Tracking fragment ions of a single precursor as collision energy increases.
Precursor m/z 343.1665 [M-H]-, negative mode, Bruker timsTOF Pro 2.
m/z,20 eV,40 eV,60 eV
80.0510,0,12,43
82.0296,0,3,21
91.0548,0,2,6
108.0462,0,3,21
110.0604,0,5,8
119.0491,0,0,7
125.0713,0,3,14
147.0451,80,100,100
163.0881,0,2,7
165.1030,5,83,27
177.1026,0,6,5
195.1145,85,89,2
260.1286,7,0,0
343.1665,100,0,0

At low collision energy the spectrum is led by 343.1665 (C19H23N2O4-); at high energy, 147.0451 (C9H7O2-) takes over.
Peak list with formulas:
195.1145 C10H15N2O2-, 165.1030 C9H13N2O-, 147.0451 C9H7O2-, 125.0713 C6H9N2O-, 108.0462 C6H6NO-, 82.0296 C4H4NO-, 80.0510 C5H6N-
What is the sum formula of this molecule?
C19H24N2O4
Structure, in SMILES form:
Cc1ccc(CC(=O)N2C(C(=O)NC3CC3)CC3OCCC32)cc1O
